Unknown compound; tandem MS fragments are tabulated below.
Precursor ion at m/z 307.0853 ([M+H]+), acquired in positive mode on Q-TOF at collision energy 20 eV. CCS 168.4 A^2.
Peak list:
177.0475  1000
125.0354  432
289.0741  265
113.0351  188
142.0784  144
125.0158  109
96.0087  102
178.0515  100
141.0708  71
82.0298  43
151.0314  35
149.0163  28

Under [M+H]+, neutral M equals 307.0853 - 1.0073 = 306.0780 Da.
Formula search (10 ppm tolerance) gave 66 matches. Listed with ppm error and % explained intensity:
C10H12F2N4O5 +1.5 ppm, 100%
C15H15ClN2O3 +3.0 ppm, 100%
C14H15N2O4P +3.5 ppm, 100%
No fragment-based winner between C15H15ClN2O3 and C10H12F2N4O5; C15H15ClN2O3 is assigned (+3.0 ppm, RDBE 9).
Formulas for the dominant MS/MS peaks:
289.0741 C15H14ClN2O2+, loss of water (H2O)
177.0475 C11H10Cl+, loss of C4H6N2O3
142.0784 C11H10+, loss of C4H6ClN2O3
125.0354 C5H5N2O2+, loss of C10H11ClO
125.0158 C7H6Cl+, loss of C8H10N2O3; chlorobenzyl
113.0351 C4H5N2O2+, loss of C11H11ClO
96.0087 C4H2NO2+, loss of C11H14ClNO
Annotated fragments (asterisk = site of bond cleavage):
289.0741 *C1(Cc2cccc(Cl)c2)CCN(C(=O)c2ccon2)C1
125.0158 *Cc1cccc(Cl)c1
113.0351 *N(*)C(=O)c1ccon1
96.0087 *C(=O)c1ccon1
Conclusion: 3-[(3-chlorophenyl)methyl]-1-(1,2-oxazole-3-carbonyl)pyrrolidin-3-ol, C15H15ClN2O3, C1CC(O)(Cc2cccc(Cl)c2)CN1C(=O)c1ccon1.
The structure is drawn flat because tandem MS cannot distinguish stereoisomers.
